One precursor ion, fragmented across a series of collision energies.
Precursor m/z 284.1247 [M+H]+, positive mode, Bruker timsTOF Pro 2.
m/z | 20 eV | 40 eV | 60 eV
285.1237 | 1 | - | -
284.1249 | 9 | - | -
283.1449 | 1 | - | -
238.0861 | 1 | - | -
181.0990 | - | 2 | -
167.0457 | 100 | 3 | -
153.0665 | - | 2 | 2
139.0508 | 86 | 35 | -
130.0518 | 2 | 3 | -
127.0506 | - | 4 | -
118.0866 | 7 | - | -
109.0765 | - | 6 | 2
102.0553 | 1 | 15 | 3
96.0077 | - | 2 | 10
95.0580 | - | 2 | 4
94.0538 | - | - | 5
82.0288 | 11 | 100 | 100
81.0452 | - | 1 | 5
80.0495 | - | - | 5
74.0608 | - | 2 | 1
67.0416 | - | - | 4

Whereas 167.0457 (C7H7N2O3+) is the most intense fragment under gentle conditions, 82.0288 (C4H4NO+) prevails under harsh ones.
1. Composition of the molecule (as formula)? C12H17N3O5
2. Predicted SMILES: CCOC(=O)CN(C)C(=O)Cn1ccc(=O)n(C)c1=O
